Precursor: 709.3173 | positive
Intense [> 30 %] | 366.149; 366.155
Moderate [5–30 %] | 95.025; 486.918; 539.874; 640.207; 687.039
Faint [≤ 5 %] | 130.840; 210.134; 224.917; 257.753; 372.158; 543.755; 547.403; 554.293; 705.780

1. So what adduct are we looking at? [2M+Na]+
2. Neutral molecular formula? C17H21N5O3
3. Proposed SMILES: CCNC(=O)N1CCN(C(=O)Cn2c(=O)cnc3ccccc32)CC1
4. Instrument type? Bruker timsTOF Pro 2
5. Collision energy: 60 eV
6. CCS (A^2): 250.4
